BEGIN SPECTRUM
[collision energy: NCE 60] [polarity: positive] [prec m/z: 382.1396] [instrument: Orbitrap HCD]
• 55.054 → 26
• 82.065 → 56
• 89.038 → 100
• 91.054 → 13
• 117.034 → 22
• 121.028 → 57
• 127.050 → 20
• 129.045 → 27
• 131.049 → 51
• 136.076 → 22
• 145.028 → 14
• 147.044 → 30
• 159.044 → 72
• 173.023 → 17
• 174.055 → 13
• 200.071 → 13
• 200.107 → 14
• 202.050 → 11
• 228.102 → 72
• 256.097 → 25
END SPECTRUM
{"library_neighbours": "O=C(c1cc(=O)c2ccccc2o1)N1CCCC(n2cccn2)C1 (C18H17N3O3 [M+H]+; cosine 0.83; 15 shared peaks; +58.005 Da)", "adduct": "[M+H]+", "neutral_mass": "381.1325", "formula": "C20H19N3O5", "fragments": "228.102 C14H14NO2+; 131.049 C9H7O+; 82.065 C5H8N+", "smiles": "COc1cncc(OC2CCCN(C(=O)c3cc(=O)c4ccccc4o3)C2)n1"}
